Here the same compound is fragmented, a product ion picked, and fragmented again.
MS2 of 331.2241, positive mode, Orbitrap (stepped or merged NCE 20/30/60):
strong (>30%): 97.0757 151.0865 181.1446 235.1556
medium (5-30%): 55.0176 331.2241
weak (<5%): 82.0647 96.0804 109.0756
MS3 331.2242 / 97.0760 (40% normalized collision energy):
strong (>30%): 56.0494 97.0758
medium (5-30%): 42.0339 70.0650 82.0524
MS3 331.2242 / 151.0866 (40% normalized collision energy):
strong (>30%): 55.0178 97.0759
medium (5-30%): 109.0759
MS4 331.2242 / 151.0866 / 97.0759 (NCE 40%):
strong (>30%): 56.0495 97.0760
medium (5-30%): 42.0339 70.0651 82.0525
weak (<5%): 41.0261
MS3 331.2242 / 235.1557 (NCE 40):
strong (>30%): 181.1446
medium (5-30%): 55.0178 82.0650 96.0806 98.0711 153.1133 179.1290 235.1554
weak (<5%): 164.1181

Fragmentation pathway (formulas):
C17H27N6O+, minus C12H18N4O gives C5H9N2+
C17H27N6O+, minus C9H16N4 gives C8H11N2O+, minus C3H2O gives C5H9N2+
C17H27N6O+, minus C5H8N2 gives C12H19N4O+
1. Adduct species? [M+H]+
2. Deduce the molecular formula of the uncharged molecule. C17H26N6O
3. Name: 3-(3,5-DIMETHYL-1H-PYRAZOL-1-YL)-1-[4-(4-ETHYL-4H-1,2,4-TRIAZOL-3-YL)PIPERIDIN-1-YL]PROPAN-1-ONE
4. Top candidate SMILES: N1(C(=O)CCn2nc(C)cc2C)CCC(c2nncn2CC)CC1
